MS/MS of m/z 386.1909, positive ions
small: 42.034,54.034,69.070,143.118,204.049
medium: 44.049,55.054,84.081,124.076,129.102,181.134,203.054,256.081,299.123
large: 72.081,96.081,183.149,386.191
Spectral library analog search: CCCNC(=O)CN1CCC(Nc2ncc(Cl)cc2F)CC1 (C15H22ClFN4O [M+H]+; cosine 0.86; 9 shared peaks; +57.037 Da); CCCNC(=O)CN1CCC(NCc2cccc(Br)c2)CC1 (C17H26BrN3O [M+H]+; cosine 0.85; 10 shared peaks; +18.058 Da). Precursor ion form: [M+H]+. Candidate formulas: C16H22F3N7O (-0.4 ppm), C12H28ClN7O5 (-1.1 ppm), C19H32NO3PS (-1.1 ppm), C16H30F2NO5P (+1.7 ppm), C19H29FNO4P (+4.7 ppm); 36 CHNOPSFCl formulas within 5 ppm. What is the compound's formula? C16H22F3N7O. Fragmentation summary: 299.123 C12H14F3N6+, 183.149 C10H19N2O+, 96.081 C6H10N+, 72.081 C4H10N+, 44.049 C2H6N+. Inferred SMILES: CCCNC(=O)CN1CCC(Nc2cc(C(F)(F)F)nc3ncnn23)CC1. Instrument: Orbitrap ID-X. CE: NCE 20/30/60 merged.
